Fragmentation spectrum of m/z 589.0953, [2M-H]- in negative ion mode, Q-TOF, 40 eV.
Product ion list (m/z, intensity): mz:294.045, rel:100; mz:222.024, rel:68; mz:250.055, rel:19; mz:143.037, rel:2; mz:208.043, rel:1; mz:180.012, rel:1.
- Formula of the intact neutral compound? C13H13NO5S
- Annotate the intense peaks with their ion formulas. 294.045 C13H12NO5S-, 250.055 C12H12NO3S-, 222.024 C10H8NO3S-
- Compound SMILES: CS(=O)(=O)c1ccc(-c2cnc(CCC(=O)O)o2)cc1
- Molecule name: 3-[5-(4-methanesulfonylphenyl)-1,3-oxazol-2-yl]propanoic acid
